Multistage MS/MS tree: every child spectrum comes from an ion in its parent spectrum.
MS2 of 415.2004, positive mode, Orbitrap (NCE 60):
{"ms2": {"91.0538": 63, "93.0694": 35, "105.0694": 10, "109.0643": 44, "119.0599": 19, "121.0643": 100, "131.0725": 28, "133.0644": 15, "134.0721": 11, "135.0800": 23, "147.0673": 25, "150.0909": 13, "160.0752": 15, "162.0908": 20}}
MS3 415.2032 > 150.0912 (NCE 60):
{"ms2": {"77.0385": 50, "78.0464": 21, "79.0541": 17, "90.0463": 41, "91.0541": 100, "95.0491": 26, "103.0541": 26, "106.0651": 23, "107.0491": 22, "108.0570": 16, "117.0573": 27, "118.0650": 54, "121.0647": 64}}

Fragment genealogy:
C26H27N2O3+ -(C17H15NO2)-> C9H12NO+
ADDUCT: [M+H]+
FORMULA: C26H26N2O3
SMILES: c1cc(OC)ccc1C(CNC(=O)COc1cccc(C)c1)c1c[nH]c2ccccc12
